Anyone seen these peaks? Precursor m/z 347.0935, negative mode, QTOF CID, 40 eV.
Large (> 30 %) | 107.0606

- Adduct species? [M+Cl]-
- Which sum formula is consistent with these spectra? C13H20N4O3S
- What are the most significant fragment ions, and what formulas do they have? 107.0606 C6H7N2-
- Identity: 3-[(1-methanesulfonylpyrrolidin-3-yl)methyl]-1-(3-methylpyridin-4-yl)urea
- Candidate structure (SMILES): Cc1cnccc1NC(=O)NCC1CCN(S(C)(=O)=O)C1
